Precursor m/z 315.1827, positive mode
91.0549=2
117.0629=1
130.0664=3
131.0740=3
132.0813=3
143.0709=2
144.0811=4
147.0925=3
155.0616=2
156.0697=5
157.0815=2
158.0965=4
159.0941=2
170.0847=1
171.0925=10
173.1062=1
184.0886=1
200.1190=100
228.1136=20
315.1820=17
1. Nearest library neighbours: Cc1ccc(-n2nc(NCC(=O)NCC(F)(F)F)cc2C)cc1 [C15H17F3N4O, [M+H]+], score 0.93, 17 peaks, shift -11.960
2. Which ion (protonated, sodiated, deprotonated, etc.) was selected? [M+H]+
3. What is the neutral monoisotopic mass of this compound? 314.1743
4. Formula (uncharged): C17H22N4O2
5. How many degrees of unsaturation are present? 9
6. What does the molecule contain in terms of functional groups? amide; benzene ring; morpholine; pyrazole
7. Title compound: 2-{[5-methyl-1-(4-methylphenyl)-1H-pyrazol-3-yl]amino}-1-(morpholin-4-yl)ethan-1-one
8. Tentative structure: C1COCCN1C(=O)CNc1cc(C)n(-c2ccc(C)cc2)n1
9. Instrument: Bruker timsTOF Pro 2
10. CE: 20/40/60 eV combined
11. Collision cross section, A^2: 178.9
